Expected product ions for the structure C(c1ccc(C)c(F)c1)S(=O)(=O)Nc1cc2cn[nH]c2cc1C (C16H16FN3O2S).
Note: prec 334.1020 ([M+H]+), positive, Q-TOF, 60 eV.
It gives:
(76.031, 0.04)
(77.038, 0.05) "C6H5+"
(80.049, 0.10)
(92.049, 0.11)
(93.057, 0.26)
(102.033, 0.03) "C7H4N+"
(103.042, 0.23)
(103.054, 0.05) "C8H7+"
(105.045, 0.49)
(119.060, 1.00) "C7H7N2+"
(120.068, 0.72)
(123.061, 0.11) "C8H8F+"
(129.045, 0.12) "C8H5N2+"
(130.052, 0.12) "C8H6N2+"
(146.071, 0.32) "C8H8N3+"
(147.079, 0.16)
Ion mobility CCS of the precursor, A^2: 177.9
